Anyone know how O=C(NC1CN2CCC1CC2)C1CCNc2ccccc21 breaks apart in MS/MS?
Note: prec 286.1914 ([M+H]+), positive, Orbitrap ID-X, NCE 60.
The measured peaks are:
strong (>30%): 132.080 [C9H10N+]
medium (5-30%): 55.054 [C4H7+] 56.049 [C3H6N+] 81.069 [C6H9+] 82.065 [C5H8N+] 110.096 [C7H12N+] 117.057 [C8H7N+] 128.107
weak (<5%): 42.034 [C2H4N+] 68.049 [C4H6N+] 79.054 [C6H7+] 93.069 [C7H9+] 96.055 115.054 [C9H7+] 130.065 [C9H8N+]
